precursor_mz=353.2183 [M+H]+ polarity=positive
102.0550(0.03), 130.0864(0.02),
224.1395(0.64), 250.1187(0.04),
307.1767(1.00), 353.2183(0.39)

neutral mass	352.2111
formula	C17H28N4O4
neutral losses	C2H6O (ethanol) to 307.1767
rdbe	6
smiles	CCOCCCNC(=O)N1CC(c2nc(C)no2)C2(CCOCC2)C1
instrument	Orbitrap ID-X
collision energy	NCE 20
